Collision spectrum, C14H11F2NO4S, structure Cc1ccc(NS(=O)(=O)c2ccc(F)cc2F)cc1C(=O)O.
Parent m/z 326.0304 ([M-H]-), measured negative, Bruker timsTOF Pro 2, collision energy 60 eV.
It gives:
216.0617|3%; 198.0721|29%; 197.0639|25%; 183.0486|10%; 178.0666|19%; 176.0501|5%
129.0167|5%; 113.0209|65%; 108.0260|30%; 106.0668|100%; 105.0583|11%; 104.0509|17%
93.0151|99%; 89.0033|21%; 88.0197|2%; 73.0083|7%
CCS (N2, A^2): 167.0
